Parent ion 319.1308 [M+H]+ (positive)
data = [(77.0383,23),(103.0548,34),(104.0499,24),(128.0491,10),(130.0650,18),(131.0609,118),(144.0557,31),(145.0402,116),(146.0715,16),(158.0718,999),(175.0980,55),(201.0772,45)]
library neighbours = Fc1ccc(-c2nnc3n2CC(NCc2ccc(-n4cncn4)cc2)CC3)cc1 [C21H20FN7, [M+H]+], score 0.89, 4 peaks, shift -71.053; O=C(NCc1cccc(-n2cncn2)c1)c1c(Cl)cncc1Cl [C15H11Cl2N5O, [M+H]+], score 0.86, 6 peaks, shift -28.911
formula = C17H14N6O
precursor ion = C17H15N6O+
groups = amide, benzene ring, pyridine, pyrazole
smiles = O=C(NCc1ccc(-n2cccn2)nc1)c1n[nH]c2ccccc12
name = N-{[6-(1H-pyrazol-1-yl)pyridin-3-yl]methyl}-1H-indazole-3-carboxamide
instrument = Bruker timsTOF Pro 2
collision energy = 40 eV
ccs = 178.8
